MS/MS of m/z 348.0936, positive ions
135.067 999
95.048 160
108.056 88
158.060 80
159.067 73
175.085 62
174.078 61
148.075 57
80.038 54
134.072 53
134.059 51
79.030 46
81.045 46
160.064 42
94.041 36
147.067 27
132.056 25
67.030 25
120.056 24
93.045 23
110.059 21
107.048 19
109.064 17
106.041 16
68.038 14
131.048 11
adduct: [M+H]+
neutral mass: 347.0852
formula: C15H14FN5O2S
groups: sulfonamide, benzene ring, pyrazole, pyrimidine, aryl fluoride
name: 2-fluoro-6-methyl-N-[3-methyl-1-(pyrimidin-2-yl)-1H-pyrazol-5-yl]benzene-1-sulfonamide
smiles: Cc1cc(NS(=O)(=O)c2c(C)cccc2F)n(-c2ncccn2)n1
instrument: Bruker timsTOF Pro 2
collision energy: 60 eV
ccs: 175.8
